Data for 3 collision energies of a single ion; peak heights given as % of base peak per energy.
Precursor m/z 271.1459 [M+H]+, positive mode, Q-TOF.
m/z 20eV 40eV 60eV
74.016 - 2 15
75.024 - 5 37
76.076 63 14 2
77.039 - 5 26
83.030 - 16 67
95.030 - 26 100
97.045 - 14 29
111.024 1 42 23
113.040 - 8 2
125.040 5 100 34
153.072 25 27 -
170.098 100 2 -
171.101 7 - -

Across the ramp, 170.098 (C9H13FNO+) is the base peak at the low end and 95.030 (C6H4F+) at the high end.
FRAGMENTS	170.098 C9H13FNO+; 153.072 C9H10FO+; 125.040 C7H6FO+; 111.024 C6H4FO+; 97.045 C6H6F+; 95.030 C6H4F+; 83.030 C5H4F+; 76.076 C3H10NO+
FORMULA	C13H19FN2O3
SMILES	CC(O)CNC(=O)NC(C)COc1ccc(F)cc1
